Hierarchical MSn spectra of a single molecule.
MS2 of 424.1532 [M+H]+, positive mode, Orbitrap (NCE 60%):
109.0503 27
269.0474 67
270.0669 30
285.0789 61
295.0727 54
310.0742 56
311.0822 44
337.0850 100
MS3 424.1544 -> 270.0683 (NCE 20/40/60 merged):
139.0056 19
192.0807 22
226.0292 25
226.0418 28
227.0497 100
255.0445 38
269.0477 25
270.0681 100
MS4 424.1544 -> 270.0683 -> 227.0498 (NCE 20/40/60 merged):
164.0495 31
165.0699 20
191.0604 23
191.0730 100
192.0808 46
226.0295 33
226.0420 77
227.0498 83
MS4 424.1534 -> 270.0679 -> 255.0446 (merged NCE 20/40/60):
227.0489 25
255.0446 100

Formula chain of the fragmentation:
C22H23ClN5O2+ -(C6H10N4O)-> C16H13ClNO+ -(C2H3O)-> C14H10ClN+
C22H23ClN5O2+ -(C6H10N4O)-> C16H13ClNO+ -(CH3)-> C15H10ClNO+
Give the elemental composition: C22H22ClN5O2. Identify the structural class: 1,4-benzodiazepines. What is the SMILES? C(C)NC(=O)CC1N=C(c2ccc(Cl)cc2)c2cc(OC)ccc2-n2c(C)nnc21.
